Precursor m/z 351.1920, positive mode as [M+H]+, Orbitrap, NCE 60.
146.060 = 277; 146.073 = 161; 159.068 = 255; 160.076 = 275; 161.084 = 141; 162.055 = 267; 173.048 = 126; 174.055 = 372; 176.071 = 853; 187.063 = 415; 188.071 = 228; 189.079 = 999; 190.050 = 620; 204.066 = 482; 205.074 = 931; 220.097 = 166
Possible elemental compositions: C18H26N2O5 (+1.6 ppm), C15H27FN2O6 (-1.7 ppm), C16H28F2N2O2S (+2.2 ppm), C17H31ClO5 (-3.7 ppm); 20 CHNOPSFCl formulas within 5 ppm. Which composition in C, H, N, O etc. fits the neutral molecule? C18H26N2O5. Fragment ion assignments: 205.074 C11H11NO3+, 204.066 C11H10NO3+, 190.050 C10H8NO3+, 189.079 C11H11NO2+, 187.063 C11H9NO2+, 176.071 C10H10NO2+, 174.055 C10H8NO2+, 146.060 C9H8NO+. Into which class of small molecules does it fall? Carboxylic acids and derivatives. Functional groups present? carboxylic acid; methoxy; urea; benzene ring. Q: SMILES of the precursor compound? COc1cc2c(cc1OC)CN(C(=O)NC(CC(C)C)C(=O)O)CC2.
